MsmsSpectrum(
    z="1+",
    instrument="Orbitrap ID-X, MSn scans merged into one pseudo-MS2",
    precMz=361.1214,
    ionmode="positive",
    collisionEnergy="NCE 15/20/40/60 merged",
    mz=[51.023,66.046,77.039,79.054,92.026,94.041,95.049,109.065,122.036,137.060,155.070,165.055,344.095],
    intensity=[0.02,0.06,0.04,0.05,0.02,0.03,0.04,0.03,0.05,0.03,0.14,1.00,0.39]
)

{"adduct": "[M+H]+", "formula": "C18H20N2O4S", "smiles": "COc1ccc(C(=O)Nc2sc3c(c2C(N)=O)CCCC3)cc1OC"}
